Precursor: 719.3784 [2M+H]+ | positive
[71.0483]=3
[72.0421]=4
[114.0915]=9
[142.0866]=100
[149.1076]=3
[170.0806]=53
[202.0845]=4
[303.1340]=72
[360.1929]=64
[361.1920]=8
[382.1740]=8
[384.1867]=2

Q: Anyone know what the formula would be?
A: C19H25N3O4
Q: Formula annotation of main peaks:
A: 360.1929 C19H26N3O4+; 303.1340 C16H19N2O4+; 202.0845 C12H12NO2+; 170.0806 C8H12NO3+; 142.0866 C7H12NO2+; 114.0915 C6H12NO+
Q: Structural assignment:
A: N(C(=O)C1CCC(C(=O)N(C)C)O1)c1cc(C(=O)NC2CC2)ccc1C
Q: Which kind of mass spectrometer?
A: Bruker timsTOF Pro 2
Q: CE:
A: 40 eV
Q: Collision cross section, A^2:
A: 273.3
